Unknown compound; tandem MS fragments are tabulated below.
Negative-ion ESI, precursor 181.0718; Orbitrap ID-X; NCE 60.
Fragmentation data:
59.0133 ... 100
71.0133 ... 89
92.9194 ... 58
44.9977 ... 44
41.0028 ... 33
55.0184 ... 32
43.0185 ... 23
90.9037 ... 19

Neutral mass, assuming [M-H]-: 181.0718 + 1.0073 = 182.0791 Da.
The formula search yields C6H14O6 as the only fit within 5 ppm (error +0.2 ppm; RDBE 0).
Fragment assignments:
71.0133 C3H3O2-, loss of C3H10O4
59.0133 C2H3O2-, loss of C4H10O4
55.0184 C3H3O-, loss of C3H10O5
43.0185 C2H3O-, loss of C4H10O5
41.0028 C2HO-, loss of C4H12O5
The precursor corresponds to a C6H14O6 species with structure OCC(O)C(O)C(O)C(O)CO.
The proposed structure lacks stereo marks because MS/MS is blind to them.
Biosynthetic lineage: Carbohydrates > Saccharides > Monosaccharides
It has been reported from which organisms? Theonella swinhoei, Aronia melanocarpa, Schefflera bodinieri, Escherichia coli and 86 more
